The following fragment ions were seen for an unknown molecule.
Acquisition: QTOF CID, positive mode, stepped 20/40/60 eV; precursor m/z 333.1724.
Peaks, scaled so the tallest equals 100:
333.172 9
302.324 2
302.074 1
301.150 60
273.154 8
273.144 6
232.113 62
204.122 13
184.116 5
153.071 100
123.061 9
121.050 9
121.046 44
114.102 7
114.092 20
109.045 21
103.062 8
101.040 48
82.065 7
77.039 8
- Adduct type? [M+H]+
- exact_mass_neutral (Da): 332.1649
- Annotate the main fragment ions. 301.150 C16H18FN4O+, 273.154 C15H18FN4+, 153.071 C9H10FO+, 123.061 C8H8F+, 121.050 C5H5N4+, 121.046 C8H6F+, 114.092 C6H12NO+, 109.045 C7H6F+
- Label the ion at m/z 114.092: C6H12NO+
- Which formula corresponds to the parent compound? C17H21FN4O2
- Degree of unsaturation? 9
- In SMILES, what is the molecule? COC(C)(C(=O)N1CCC(n2cncn2)CC1)c1ccccc1F
